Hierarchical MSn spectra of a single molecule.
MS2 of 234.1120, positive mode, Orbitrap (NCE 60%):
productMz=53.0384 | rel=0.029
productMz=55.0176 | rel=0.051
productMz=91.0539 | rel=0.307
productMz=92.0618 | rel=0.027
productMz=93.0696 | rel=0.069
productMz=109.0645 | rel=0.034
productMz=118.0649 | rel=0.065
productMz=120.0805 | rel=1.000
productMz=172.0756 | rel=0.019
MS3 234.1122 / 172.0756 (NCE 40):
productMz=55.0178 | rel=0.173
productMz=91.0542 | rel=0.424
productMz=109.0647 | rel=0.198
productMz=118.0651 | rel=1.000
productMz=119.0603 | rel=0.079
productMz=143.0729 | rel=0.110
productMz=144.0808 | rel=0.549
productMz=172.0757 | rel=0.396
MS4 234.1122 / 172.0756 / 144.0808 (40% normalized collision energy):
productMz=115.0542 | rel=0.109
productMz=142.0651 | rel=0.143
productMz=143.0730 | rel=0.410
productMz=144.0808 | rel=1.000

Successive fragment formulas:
C13H16NO3+, minus C2H6O2 gives C11H10NO+, minus CO gives C10H10N+
Which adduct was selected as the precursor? [M+H]+
Give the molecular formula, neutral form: C13H15NO3
Inferred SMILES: Cc1ccccc1N1CC(C(=O)O)CCC1=O
Identity: 1-(2-methylphenyl)-6-oxopiperidine-3-carboxylic acid
